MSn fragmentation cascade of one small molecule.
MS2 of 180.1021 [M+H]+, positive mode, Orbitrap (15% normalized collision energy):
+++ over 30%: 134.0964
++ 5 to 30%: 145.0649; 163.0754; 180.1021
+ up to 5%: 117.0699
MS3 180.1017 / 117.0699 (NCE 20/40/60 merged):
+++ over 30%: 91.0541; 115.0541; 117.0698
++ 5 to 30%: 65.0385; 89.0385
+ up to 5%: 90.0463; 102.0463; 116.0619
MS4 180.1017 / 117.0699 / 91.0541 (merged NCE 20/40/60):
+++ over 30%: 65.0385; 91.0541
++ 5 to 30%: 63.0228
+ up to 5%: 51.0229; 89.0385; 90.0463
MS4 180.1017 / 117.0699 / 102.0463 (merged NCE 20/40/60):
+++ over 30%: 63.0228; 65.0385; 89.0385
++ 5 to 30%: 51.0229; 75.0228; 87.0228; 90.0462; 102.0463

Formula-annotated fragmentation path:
C10H14NO2+, minus CH5NO2 gives C9H9+, minus C2H2 gives C7H7+
C10H14NO2+, minus CH5NO2 gives C9H9+, minus CH3 gives C8H6+
Formula: C10H13NO2
Class: Organic acids and derivatives > Carboxylic acids and derivatives
Smiles: Cc1cccc(CC(N)C(=O)O)c1
Name: 3-Methyl-L-phenylalanine
